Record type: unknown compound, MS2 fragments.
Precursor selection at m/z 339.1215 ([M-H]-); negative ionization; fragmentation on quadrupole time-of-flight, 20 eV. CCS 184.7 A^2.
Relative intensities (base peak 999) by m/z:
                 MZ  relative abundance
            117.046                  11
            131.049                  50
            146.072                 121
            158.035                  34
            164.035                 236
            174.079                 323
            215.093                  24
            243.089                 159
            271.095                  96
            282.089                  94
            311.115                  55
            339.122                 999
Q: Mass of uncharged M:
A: 340.1284
Q: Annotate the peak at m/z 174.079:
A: C8H8N5-
Q: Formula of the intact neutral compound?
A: C16H16N6O3
Q: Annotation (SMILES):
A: n1nc(-c2cccc(NC(=O)C(C)NC(=O)c3ccco3)c2)n(C)n1
Q: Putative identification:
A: 2-[(furan-2-yl)formamido]-N-[3-(1-methyl-1H-1,2,3,4-tetrazol-5-yl)phenyl]propanamide
